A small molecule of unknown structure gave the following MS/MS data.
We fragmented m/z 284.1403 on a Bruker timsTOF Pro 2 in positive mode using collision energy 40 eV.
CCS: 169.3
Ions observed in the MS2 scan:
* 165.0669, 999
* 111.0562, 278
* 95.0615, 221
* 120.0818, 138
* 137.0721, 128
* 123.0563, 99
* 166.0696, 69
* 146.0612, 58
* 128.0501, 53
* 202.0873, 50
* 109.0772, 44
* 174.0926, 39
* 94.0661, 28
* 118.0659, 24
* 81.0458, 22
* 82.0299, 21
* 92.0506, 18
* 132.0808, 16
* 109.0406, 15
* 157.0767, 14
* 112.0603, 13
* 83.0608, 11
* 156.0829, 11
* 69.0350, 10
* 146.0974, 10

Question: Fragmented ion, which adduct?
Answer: [M+H]+
Question: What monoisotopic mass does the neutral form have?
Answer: 283.1321
Question: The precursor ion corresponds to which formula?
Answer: C16H18N3O2+
Question: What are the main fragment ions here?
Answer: 165.0669 C8H9N2O2+, 137.0721 C7H9N2O+, 120.0818 C8H10N+, 111.0562 C5H7N2O+, 95.0615 C5H7N2+
Question: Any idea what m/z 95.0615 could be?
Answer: C5H7N2+
Question: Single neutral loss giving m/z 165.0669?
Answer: C8H9N
Question: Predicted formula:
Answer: C16H17N3O2
Question: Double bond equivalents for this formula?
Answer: 10
Question: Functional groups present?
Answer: amide; benzene ring
Question: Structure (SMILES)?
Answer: O=C(CCc1nnc(C2CC2)o1)N1CCc2ccccc21
